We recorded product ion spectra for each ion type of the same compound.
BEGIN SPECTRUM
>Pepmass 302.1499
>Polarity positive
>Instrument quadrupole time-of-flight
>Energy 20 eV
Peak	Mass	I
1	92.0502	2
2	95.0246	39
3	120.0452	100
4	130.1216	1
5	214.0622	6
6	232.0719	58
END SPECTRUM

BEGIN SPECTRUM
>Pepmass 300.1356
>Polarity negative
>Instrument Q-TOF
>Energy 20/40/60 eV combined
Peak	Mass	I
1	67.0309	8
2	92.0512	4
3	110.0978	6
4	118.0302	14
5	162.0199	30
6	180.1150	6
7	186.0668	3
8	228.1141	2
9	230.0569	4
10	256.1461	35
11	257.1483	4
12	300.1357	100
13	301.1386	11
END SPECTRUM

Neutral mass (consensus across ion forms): 301.1426 from 302.1499 as [M+H]+, 301.1429 from 300.1356 as [M-H]-
{"formula": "C16H19N3O3", "fragments": "from the [M-H]- precursor, 256.1461 C15H18N3O-, 180.1150 C9H14N3O-, 162.0199 C8H4NO3-, 118.0302 C7H4NO-, 67.0309 C3H3N2-", "smiles": "CCC(CC)n1nccc1C(=O)Nc1cccc(C(=O)O)c1"}
